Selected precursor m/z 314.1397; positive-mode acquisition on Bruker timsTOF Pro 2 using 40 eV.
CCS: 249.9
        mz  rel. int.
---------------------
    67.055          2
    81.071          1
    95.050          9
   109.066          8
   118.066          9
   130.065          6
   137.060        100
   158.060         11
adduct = [M+H]+
neutral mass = 313.1314
precursor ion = C18H20NO4+
fragments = 158.060 C10H8NO+, 137.060 C8H9O2+, 118.066 C8H8N+
formula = C18H19NO4
rdbe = 10
groups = carboxylic acid; amide; benzene ring; furan
smiles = C(=O)(c1c(C)oc(C)c1C)N1CC(CC(=O)O)c2ccccc21
name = 2-[1-(2,4,5-trimethylfuran-3-carbonyl)-2,3-dihydro-1H-indol-3-yl]acetic acid
